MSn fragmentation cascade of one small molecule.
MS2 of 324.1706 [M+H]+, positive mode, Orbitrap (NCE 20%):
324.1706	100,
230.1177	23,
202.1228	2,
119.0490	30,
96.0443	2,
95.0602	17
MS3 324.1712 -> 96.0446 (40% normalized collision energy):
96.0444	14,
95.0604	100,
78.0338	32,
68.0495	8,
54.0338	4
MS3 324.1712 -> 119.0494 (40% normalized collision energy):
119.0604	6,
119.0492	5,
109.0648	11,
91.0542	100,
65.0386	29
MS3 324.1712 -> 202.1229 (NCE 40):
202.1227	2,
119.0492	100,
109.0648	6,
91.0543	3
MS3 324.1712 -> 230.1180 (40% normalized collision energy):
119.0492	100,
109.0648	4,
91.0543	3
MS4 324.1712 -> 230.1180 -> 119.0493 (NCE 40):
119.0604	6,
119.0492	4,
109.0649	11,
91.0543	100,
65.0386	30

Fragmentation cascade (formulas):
C19H22N3O2+ -(C14H16N2O)-> C5H6NO+
C19H22N3O2+ -(C11H15N3O)-> C8H7O+
C19H22N3O2+ -(C6H6N2O)-> C13H16NO+
C19H22N3O2+ -(C5H6N2)-> C14H16NO2+ -(C6H9NO)-> C8H7O+
Which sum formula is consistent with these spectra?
C19H21N3O2
Annotation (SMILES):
Cc1ccc(C(=O)N2CCCC(C(=O)Nc3ccncc3)C2)cc1
